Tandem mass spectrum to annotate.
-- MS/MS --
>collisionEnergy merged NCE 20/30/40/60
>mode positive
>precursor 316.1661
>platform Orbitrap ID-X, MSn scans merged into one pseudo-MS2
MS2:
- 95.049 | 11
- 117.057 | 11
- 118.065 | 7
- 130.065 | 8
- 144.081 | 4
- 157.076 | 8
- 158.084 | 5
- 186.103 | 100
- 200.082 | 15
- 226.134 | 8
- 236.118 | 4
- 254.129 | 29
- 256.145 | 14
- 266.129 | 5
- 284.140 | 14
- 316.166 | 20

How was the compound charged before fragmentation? [M+H]+
Suggest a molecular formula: C17H21N3O3
Suggested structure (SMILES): COC1(C(=O)Nc2cc(C)n(-c3ccccc3)n2)CCOCC1
